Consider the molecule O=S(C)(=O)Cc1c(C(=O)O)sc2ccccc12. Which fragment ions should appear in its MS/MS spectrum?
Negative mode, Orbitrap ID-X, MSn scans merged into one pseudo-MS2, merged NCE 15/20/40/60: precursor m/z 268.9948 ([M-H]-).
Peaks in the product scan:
- +++, above 30% of base peak: 161.0425
- ++, 5-30%: 133.0115 [C8H5S-],159.0272 [C10H7S-],56.9802,146.0194 [C9H6S-]
- +, below 5%: 225.0048 [C10H9O2S2-],63.9621 [O2S-],115.0552,78.9856 [CH3O2S-]
